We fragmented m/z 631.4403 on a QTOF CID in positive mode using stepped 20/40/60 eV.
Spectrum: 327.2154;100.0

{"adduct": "[2M+Na]+", "formula": "C17H28N4O", "fragments": "327.2154 C17H28N4NaO+"}
